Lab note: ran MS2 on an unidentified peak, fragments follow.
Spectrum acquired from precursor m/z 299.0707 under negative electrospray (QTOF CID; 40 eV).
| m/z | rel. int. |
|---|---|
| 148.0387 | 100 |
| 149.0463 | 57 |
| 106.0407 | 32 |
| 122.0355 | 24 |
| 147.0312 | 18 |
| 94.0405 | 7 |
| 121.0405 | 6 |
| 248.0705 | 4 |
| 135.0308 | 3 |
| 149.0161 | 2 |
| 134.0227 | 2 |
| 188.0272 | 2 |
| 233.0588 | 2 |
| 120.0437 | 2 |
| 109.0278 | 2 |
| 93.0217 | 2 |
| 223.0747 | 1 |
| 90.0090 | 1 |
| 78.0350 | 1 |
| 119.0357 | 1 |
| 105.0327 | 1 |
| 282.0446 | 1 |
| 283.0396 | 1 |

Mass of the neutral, [M-H]- basis: 299.0707 + 1.0073 = 300.0780 Da
57 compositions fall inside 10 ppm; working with C15H13ClN4O (+0.6 ppm; RDBE 11).
With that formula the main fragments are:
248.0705 C14H8N4O-, loss of CH4Cl
149.0463 C6H5N4O-, loss of C9H7Cl
148.0387 C6H4N4O-, loss of C9H8Cl
147.0312 C6H3N4O-, loss of C9H9Cl
122.0355 C5H4N3O-, loss of C10H8ClN
106.0407 C5H4N3-, loss of C10H8ClNO
94.0405 C4H4N3-, loss of C11H8ClNO
Each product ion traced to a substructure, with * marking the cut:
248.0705 *c1cccc2c1CCC2Nc1ncnc2onc(*)c12
149.0463 *Nc1ncnc2onc(C)c12
148.0387 *Nc1ncnc2onc(C)c12
147.0312 *Nc1ncnc2onc(C)c12
Our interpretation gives N-(4-chloro-2,3-dihydro-1H-inden-1-yl)-3-methyl-[1,2]oxazolo[5,4-d]pyrimidin-4-amine (C15H13ClN4O): Cc1noc2ncnc(NC3CCc4c(Cl)cccc43)c12
